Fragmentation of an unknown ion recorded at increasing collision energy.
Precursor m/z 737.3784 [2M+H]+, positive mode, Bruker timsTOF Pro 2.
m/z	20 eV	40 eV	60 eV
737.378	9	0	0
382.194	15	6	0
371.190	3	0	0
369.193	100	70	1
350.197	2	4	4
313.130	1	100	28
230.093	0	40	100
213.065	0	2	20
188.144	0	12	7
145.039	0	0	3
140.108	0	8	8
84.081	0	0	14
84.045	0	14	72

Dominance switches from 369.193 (C20H25N4O3+) to 230.093 (C12H12N3O2+) across the collision energy range.
Question: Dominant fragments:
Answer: 369.193 C20H25N4O3+; 313.130 C16H17N4O3+; 230.093 C12H12N3O2+; 213.065 C12H9N2O2+; 84.081 C5H10N+; 84.045 C4H6NO+
Question: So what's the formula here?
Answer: C20H24N4O3
Question: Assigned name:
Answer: N-(1-tert-butyl-5-oxopyrrolidin-3-yl)-3-(5-cyclopropyl-1,2,4-oxadiazol-3-yl)benzamide
Question: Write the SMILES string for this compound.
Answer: CC(C)(C)N1CC(NC(=O)c2cccc(-c3noc(C4CC4)n3)c2)CC1=O
